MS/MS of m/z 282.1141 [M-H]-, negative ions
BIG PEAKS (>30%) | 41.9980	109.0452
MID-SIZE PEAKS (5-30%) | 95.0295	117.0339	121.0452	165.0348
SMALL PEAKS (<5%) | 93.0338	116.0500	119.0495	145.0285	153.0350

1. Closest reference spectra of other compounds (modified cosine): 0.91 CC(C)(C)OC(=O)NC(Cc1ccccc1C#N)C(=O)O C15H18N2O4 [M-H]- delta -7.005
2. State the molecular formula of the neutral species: C14H18FNO4
3. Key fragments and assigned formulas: 121.0452 C8H6F-; 109.0452 C7H6F-; 41.9980 CNO-
4. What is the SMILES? CC(C)(C)OC(=O)NC(Cc1ccccc1F)C(=O)O
5. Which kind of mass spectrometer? Orbitrap ID-X
6. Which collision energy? NCE 60%
